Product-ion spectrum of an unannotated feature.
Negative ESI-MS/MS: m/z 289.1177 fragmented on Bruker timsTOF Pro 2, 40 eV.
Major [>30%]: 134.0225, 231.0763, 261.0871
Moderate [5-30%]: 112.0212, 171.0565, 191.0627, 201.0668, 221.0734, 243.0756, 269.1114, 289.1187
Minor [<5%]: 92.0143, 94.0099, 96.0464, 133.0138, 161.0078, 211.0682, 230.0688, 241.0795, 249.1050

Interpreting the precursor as [M-H]- gives M = 289.1177 + 1.0073, i.e. 290.1250 Da.
Even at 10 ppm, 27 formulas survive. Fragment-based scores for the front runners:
C13H17F3N2O2 +2.6 ppm, 84%
C11H14N8O2 +3.5 ppm, 78%
C11H22N4OS2 +5.1 ppm, 77%
C10H18N4O6 +8.1 ppm, 65%
m/z 269.1114 is explained by C13H17F3N2O2 as C13H15F2N2O2-; no subformula of C11H14N8O2 matches it.
Of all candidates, C13H17F3N2O2 explains the product ions best (+2.6 ppm, RDBE 5).
Taking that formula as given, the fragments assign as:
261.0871 C11H12F3N2O2-, loss of ethylene (C2H4)
243.0756 C11H10F3N2O-, loss of C2H6O
231.0763 C10H10F3N2O-, loss of C3H6O
221.0734 C11H10FN2O2-, loss of C2H6F2
134.0225 C5H3F3N-, loss of C8H13NO2
Parts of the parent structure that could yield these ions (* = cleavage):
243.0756 *C1(CNC(=O)c2ccc(C(F)(F)F)[nH]2)CCC1
134.0225 *c1ccc(C(F)(F)F)[nH]1
Solution: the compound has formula C13H17F3N2O2 and SMILES O=C(NCC1(CCO)CCC1)c1ccc(C(F)(F)F)[nH]1.
